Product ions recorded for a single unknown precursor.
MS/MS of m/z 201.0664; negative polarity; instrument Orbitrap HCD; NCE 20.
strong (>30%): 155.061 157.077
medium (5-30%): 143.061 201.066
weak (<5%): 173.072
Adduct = [M-H]-
Neutral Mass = 202.0742
Precursor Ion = C11H9N2O2-
Fragments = 157.077 C10H9N2-; 155.061 C10H7N2-; 143.061 C9H7N2-
Neutral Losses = CO2 (carbon dioxide) to 157.077; CH2O2 (formic acid (or H2O + CO)) to 155.061
Formula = C11H10N2O2
Rdbe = 8
Groups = carboxylic acid; benzene ring; imidazole
Smiles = C(C(=O)O)n1cncc1-c1ccccc1
Name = 2-(5-phenyl-1H-imidazol-1-yl)acetic acid
